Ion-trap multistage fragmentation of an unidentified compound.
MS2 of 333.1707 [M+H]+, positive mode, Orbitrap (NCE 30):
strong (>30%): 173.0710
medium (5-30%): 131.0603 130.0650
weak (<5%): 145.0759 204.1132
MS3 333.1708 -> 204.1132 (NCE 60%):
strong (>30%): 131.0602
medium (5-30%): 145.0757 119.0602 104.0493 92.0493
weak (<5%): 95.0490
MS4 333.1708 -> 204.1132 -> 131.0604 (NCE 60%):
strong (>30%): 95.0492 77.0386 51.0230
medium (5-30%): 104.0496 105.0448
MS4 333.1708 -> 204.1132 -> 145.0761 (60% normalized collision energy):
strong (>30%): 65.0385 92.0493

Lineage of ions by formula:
C20H21N4O+ -(C9H7N)-> C11H14N3O+ -(C3H7NO)-> C8H7N2+
C20H21N4O+ -(C9H7N)-> C11H14N3O+ -(C2H5NO)-> C9H9N2+
Q: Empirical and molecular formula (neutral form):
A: C20H20N4O
Q: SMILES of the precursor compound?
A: CC(c1cccc(C#N)c1)N(C)C(=O)CCc1[nH]nc2ccccc12
